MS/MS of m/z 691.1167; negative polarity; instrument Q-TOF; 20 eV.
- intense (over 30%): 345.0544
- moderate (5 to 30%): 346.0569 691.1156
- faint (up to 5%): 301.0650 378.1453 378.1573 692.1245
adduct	[2M-H]-
neutral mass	346.0623
formula	C16H14N2O5S
smiles	Cc1oc(CNC(=O)c2ccc3c(c2)NC(=O)CS3)cc1C(=O)O
name	2-methyl-5-{[(3-oxo-3,4-dihydro-2H-1,4-benzothiazin-6-yl)formamido]methyl}furan-3-carboxylic acid
